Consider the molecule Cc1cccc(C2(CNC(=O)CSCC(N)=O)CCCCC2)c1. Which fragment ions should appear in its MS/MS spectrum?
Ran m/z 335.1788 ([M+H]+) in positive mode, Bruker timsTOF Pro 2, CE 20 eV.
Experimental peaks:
mz = 95.087 | intensity = 5 | assignment = C7H11+
mz = 104.017 | intensity = 16 | assignment = C3H6NOS+
mz = 105.071 | intensity = 21 | assignment = C8H9+
mz = 132.012 | intensity = 20 | assignment = C4H6NO2S+
mz = 149.039 | intensity = 4
mz = 187.149 | intensity = 15 | assignment = C14H19+
mz = 204.175 | intensity = 3 | assignment = C14H22N+
mz = 226.090 | intensity = 48 | assignment = C11H16NO2S+
mz = 290.158 | intensity = 100 | assignment = C17H24NOS+
mz = 318.153 | intensity = 91 | assignment = C18H24NO2S+
mz = 335.180 | intensity = 66 | assignment = C18H27N2O2S+
CCS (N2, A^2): 185.8
